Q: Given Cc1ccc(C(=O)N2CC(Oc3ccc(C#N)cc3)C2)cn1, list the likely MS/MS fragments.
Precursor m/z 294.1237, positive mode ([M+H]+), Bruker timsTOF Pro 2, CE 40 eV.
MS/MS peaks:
92.0497 16 C6H6N+
93.0577 57 C6H7N+
94.0652 20 C6H8N+
106.0654 4 C7H8N+
119.0606 4 C7H7N2+
120.0447 7 C7H6NO+
121.0773 31 C7H9N2+
122.0605 28 C7H8NO+
131.0607 12 C8H7N2+
134.0482 4 C7H6N2O+
148.0633 4 C8H8N2O+
148.0761 6 C9H10NO+
149.0714 100 C8H9N2O+
161.0716 30 C9H9N2O+
175.0871 5 C10H11N2O+
294.1243 4 C17H16N3O2+
Collision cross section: 177.2
